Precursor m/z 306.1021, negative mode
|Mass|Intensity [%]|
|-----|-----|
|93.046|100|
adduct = [M-H]-
formula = C15H18ClN3O2
smiles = n1[nH]ccc1C(C)NC(=O)c1ccc(OC(C)C)cc1Cl
instrument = Bruker timsTOF Pro 2
collision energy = 40 eV
ccs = 177.8
